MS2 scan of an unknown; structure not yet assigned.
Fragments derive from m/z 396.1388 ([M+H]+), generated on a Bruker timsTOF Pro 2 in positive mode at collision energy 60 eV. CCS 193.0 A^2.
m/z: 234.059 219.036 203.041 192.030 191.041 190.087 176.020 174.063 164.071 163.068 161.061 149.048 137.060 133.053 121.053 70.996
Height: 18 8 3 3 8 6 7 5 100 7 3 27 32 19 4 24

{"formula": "C21H21N3O3S", "smiles": "COc1ccc(-c2nc(CN3c4ccccc4CC3C(N)=O)cs2)c(OC)c1", "name": "(2S)-1-{[2-(2,4-dimethoxyphenyl)-1,3-thiazol-4-yl]methyl}-2,3-dihydro-1H-indole-2-carboxamide"}
